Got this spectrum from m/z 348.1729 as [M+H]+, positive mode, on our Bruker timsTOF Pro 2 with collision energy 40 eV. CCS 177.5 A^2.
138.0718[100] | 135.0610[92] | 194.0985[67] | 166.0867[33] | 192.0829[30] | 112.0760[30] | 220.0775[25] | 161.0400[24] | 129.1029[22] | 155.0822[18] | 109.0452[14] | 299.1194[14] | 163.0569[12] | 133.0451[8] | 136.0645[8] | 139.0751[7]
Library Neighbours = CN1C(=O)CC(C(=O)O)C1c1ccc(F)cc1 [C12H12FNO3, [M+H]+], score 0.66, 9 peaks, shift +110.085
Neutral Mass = 347.1645
Formula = C18H22FN3O3
Fragments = 194.0985 C11H13FNO+; 138.0718 C8H9FN+; 135.0610 C9H8F+
Diagnostic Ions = 109.0452 = fluorobenzyl
Groups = amide, lactam, benzene ring, aryl fluoride
Smiles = CN1C(=O)CC(C(=O)NC2CCNC(=O)CC2)C1c1ccc(F)cc1
